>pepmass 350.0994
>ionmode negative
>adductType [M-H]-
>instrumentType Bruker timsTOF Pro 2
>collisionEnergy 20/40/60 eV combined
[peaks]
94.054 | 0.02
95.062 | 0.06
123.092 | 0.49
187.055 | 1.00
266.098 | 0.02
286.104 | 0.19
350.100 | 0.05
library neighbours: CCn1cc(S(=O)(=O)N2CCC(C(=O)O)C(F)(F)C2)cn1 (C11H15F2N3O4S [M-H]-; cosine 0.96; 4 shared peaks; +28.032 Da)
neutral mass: 351.1064
formula: C13H19F2N3O4S
smiles: CCn1nc(C)c(S(=O)(=O)N2CCC(C(=O)O)C(F)(F)C2)c1C
name: 1-[(1-ethyl-3,5-dimethyl-1H-pyrazol-4-yl)sulfonyl]-3,3-difluoropiperidine-4-carboxylic acid
